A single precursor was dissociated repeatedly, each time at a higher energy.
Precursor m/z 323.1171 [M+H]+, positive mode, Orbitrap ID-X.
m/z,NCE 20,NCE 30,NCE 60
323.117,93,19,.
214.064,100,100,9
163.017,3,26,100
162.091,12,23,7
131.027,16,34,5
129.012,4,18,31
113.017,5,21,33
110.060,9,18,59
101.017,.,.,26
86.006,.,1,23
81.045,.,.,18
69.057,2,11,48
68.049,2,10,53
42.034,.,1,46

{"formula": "C14H18N4O3S", "smiles": "Cc1ccc(OC2CCN(S(=O)(=O)c3cn(C)cn3)C2)nc1"}
